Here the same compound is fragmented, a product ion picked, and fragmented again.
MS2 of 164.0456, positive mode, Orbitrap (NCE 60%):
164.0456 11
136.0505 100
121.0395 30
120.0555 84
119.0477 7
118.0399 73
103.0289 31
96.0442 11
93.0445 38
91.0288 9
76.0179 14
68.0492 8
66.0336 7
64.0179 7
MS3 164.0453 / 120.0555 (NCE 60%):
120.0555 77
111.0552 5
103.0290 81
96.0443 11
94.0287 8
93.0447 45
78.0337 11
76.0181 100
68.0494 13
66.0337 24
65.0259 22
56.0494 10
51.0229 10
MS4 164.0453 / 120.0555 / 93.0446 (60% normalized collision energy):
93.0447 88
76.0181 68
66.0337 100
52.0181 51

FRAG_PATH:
C7H6N3O2+, minus CO2 gives C6H6N3+, minus CHN gives C5H5N2+
{"adduct": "[M+H]+", "formula": "C7H5N3O2", "smiles": "n1cc(C(=O)O)cc2[nH]cnc12", "name": "3H-IMIDAZO[4,5-B]PYRIDINE-6-CARBOXYLIC ACID"}
